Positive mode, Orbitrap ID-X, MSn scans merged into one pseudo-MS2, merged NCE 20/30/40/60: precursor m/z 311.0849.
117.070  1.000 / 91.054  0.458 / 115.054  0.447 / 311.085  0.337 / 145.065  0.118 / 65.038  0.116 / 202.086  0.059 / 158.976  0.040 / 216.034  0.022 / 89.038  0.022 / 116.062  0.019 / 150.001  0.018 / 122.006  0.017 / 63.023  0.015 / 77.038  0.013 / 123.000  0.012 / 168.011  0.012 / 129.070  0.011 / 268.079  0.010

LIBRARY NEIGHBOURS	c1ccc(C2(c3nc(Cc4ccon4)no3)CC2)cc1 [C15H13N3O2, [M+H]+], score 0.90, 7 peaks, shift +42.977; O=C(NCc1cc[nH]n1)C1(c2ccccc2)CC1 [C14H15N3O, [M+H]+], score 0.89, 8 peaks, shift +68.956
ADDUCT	[M+H]+
FORMULA	C17H14N2O2S
FRAGMENTS	145.065 C10H9O+; 117.070 C9H9+; 115.054 C9H7+; 91.054 C7H7+
NAME	1-PHENYL-N-[3-(THIOPHEN-3-YL)-1,2-OXAZOL-5-YL]CYCLOPROPANE-1-CARBOXAMIDE
SMILES	O=C(Nc1cc(-c2ccsc2)no1)C1(c2ccccc2)CC1
